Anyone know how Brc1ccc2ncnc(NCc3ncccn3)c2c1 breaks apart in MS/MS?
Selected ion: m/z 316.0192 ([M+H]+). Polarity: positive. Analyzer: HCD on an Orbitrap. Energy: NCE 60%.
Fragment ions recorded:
81.045(0.53)(C4H5N2+)  93.045(0.06)(C5H5N2+)  108.055(0.55)(C5H6N3+)  111.055(0.10)
130.052(0.09)(C8H6N2+)  132.068(0.12)  157.063(0.08)(C9H7N3+)  208.971(1.00)(C8H6BrN2+)
210.090(0.08)  220.074(0.09)(C13H8N4+)  235.982(0.30)(C9H7BrN3+)  298.993(0.09)(C13H8BrN4+)
